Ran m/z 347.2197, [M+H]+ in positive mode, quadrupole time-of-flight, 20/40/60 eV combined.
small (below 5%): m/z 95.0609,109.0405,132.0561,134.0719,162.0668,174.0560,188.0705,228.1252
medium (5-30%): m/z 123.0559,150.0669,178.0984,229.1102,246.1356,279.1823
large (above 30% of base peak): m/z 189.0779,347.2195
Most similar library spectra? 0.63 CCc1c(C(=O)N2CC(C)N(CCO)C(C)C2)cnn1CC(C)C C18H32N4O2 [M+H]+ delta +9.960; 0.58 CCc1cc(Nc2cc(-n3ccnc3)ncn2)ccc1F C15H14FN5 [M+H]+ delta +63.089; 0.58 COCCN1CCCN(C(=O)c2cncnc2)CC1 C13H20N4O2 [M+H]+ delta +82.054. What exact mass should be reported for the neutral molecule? 346.2117. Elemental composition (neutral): C17H26N6O2. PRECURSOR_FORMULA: C17H27N6O2+. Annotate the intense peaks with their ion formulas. 246.1356 C12H16N5O+, 189.0779 C9H9N4O+, 123.0559 C6H7N2O+. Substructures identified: amide, methoxy, tertiary amine, pyrrolidine, imidazole, pyrazole. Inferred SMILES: COC1CCN(Cc2cn(C)nc2C(=O)NCCCn2ccnc2)C1.
